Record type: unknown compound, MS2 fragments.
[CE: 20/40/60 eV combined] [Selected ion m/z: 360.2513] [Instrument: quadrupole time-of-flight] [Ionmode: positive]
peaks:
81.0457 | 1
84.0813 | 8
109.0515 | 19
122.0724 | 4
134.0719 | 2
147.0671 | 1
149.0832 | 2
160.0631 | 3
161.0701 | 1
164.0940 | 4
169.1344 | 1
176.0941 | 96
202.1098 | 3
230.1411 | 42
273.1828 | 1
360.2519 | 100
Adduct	[M+H]+
Neutral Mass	359.2434
Precursor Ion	C18H30N7O+
Diagnostic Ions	84.0813 = tetrahydropyridinium (piperidine type)
Formula	C18H29N7O
Rdbe	8
Groups	amide, tertiary amine, aniline nitrogen, piperidine, pyrimidine
Smiles	Cc1nc2ncnn2c(N2CCC(N(C)CC(=O)NC(C)C)CC2)c1C
